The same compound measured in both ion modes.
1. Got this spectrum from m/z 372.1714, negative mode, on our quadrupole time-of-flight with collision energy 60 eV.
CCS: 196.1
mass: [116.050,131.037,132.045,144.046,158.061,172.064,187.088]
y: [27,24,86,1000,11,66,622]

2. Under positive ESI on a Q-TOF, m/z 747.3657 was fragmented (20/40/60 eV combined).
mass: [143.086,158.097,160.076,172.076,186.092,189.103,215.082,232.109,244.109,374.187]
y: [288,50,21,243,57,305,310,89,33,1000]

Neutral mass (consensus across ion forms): 373.1787 from 372.1714 as [M-H]-; 373.1792 from 747.3657 as [2M+H]+
Question: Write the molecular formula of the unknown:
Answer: C23H23N3O2
Question: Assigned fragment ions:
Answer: from the [2M+H]+ precursor, 374.187 C23H24N3O2+, 215.082 C12H11N2O2+, 189.103 C11H13N2O+, 172.076 C11H10NO+, 143.086 C11H11+
Question: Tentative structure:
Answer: O=C(NCC1C2Cc3ccccc3C12)N1CCC2(C1)C(=O)Nc1ccccc12
